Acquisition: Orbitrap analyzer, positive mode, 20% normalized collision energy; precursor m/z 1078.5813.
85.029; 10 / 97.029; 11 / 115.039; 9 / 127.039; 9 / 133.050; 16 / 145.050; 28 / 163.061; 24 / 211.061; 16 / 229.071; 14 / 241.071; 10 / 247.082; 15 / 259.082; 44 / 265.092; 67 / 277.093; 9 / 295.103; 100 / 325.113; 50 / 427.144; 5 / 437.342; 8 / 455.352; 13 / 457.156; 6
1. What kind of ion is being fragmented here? [M+NH4]+
2. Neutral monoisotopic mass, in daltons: 1060.5454
3. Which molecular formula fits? C52H84O22
4. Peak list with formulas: 325.113 C12H21O10+; 295.103 C11H19O9+; 265.092 C10H17O8+
5. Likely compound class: Prenol lipids / Terpene glycosides
6. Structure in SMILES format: CC1(C)CCC2(C(=O)O)C(O)CC3(C)C(=CCC4C5(C)CCC(OC6OC(COC7OCC(O)C(O)C7OC7OCC(O)C(O)C7O)C(O)C(O)C6OC6OC(CO)C(O)C(O)C6O)C(C)(C)C5CCC43C)C2C1
